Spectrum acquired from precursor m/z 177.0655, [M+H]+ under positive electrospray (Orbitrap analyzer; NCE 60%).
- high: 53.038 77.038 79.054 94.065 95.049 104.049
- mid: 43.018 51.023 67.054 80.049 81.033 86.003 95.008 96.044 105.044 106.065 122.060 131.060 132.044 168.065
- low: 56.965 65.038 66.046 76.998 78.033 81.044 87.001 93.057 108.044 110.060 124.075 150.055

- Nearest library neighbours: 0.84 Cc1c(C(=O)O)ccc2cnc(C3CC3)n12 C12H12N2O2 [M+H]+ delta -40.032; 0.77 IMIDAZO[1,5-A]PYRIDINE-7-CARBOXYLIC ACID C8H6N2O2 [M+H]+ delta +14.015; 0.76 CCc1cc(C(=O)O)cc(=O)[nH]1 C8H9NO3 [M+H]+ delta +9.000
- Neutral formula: C9H8N2O2
- Ion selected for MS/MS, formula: C9H9N2O2+
- Determine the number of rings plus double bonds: 7
- What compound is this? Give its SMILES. Cc1c(C(=O)O)ccc2cncn12
- Chemical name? 5-methylimidazo[1,5-a]pyridine-6-carboxylic acid
